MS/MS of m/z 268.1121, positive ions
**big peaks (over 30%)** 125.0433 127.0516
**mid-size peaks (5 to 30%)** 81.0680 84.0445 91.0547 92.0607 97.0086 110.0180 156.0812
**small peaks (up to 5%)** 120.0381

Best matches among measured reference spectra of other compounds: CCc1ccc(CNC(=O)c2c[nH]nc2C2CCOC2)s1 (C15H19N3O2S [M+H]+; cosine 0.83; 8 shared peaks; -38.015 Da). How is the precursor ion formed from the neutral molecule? [M+H]+. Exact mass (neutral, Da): 267.1041. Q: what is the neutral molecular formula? C12H17N3O2S. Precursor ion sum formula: C12H18N3O2S+. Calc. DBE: 6. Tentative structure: CCc1ccc(CNC(=O)NC2CNC(=O)C2)s1. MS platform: Bruker timsTOF Pro 2. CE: 20/40/60 eV combined. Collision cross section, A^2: 163.1.
